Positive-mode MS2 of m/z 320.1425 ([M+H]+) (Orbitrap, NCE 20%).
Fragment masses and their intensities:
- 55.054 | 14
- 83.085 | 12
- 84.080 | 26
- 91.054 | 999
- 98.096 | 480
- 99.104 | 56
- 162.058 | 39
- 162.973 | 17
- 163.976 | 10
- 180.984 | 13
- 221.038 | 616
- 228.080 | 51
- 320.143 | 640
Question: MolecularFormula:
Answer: C16H21N3O2S
Question: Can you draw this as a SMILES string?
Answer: CC1CCCN(S(=O)(=O)c2cnn(Cc3ccccc3)c2)C1
Question: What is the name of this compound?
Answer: 1-[(1-benzyl-1H-pyrazol-4-yl)sulfonyl]-3-methylpiperidine
